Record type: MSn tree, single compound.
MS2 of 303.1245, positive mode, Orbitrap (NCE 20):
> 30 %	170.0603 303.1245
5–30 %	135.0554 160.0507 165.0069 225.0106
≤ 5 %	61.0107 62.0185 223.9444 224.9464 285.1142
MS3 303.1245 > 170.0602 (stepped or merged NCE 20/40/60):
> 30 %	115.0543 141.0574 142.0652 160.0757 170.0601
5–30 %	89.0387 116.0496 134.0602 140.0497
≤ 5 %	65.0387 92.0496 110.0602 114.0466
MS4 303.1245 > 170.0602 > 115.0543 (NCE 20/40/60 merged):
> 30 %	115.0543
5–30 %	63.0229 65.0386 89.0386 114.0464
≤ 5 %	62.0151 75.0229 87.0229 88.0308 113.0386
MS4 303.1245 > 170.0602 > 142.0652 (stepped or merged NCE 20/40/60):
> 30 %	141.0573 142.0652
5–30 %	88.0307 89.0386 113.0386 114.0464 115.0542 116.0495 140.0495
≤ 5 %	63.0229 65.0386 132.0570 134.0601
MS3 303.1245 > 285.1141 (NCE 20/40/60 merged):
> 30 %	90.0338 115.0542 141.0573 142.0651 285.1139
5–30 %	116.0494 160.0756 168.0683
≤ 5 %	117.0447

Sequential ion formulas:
C18H15N4O+ -(C7H7N3)-> C11H8NO+ -(C2HNO)-> C9H7+
C18H15N4O+ -(C7H7N3)-> C11H8NO+ -(CO)-> C10H8N+
C18H15N4O+ -(H2O)-> C18H13N4+
Adduct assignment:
[M+H]+
Provide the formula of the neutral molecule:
C18H14N4O
Please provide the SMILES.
c1ccc2[nH]c(NC(=O)c3cccc(-n4cccc4)c3)nc2c1
Annotated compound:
MKI-1
